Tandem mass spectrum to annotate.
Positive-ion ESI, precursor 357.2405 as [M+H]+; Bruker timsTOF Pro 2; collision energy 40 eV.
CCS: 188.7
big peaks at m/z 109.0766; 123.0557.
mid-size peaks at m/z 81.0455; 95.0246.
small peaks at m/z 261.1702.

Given [M+H]+, one obtains M = 357.2405 - 1.0073 = 356.2332 Da.
Formula: C19H28N6O, +2.1 ppm, RDBE 9 (one of 26 candidates at 10 ppm).
Fragment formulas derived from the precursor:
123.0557 C6H7N2O+, loss of C13H22N4
109.0766 C6H9N2+, loss of C13H20N4O
95.0246 C4H3N2O+, loss of C15H26N4
81.0455 C4H5N2+, loss of C15H24N4O
Fragment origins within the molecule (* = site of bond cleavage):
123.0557 *C(=O)c1cnn(CC)c1
109.0766 *Cc1nccn1CC
95.0246 *C(=O)c1cnn(*)c1
Solution: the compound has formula C19H28N6O and SMILES CCn1cc(C(=O)N(Cc2nccn2CC)C2CC23CCNCC3)cn1.
Heads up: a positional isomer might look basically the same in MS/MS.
